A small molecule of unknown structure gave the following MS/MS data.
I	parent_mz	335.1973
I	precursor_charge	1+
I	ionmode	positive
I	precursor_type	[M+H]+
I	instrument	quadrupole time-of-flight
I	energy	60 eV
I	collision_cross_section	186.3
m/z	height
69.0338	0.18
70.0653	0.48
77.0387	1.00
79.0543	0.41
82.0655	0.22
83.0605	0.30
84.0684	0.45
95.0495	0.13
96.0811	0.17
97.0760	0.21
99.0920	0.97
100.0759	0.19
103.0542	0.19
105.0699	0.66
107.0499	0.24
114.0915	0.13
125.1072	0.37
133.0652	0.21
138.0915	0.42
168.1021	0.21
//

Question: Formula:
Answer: C18H26N2O4
Question: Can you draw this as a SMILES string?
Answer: O=C(C1CCOC1)N1CCN(CC(O)COc2ccccc2)CC1
Question: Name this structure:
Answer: 1-[4-(oxolane-3-carbonyl)piperazin-1-yl]-3-phenoxypropan-2-ol
